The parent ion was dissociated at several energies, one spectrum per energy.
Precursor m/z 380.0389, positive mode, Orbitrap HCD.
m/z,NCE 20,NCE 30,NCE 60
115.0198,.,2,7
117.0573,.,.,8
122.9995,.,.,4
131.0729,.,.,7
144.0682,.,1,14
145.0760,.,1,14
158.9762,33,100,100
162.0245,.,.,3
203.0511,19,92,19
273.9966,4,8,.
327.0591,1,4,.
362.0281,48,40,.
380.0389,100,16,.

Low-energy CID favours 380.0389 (C17H16Cl2N3OS+), whereas high-energy CID favours 158.9762 (C7H5Cl2+).
How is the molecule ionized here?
[M+H]+
Fragment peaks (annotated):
362.0281 C17H14Cl2N3S+; 203.0511 C10H9N3S+; 158.9762 C7H5Cl2+
Identify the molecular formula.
C17H15Cl2N3OS
Canonical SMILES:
Cn1c(SCc2c(Cl)cccc2Cl)nnc1C(O)c1ccccc1
